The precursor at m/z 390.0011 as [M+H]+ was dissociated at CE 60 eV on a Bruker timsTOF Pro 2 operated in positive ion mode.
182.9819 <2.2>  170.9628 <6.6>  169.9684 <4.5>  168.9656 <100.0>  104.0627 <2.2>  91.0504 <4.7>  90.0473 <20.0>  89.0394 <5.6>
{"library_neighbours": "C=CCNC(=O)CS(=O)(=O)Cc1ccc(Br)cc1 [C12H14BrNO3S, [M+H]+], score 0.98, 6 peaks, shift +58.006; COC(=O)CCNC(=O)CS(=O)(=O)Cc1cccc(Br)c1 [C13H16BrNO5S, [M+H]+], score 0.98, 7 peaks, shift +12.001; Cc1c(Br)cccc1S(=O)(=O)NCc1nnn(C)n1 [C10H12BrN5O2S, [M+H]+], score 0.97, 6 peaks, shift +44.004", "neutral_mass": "388.9933", "formula": "C14H16BrNO5S", "precursor_ion": "C14H17BrNO5S+", "smiles": "O=C(O)C1CCN(C(=O)CS(=O)(=O)Cc2ccc(Br)cc2)C1"}
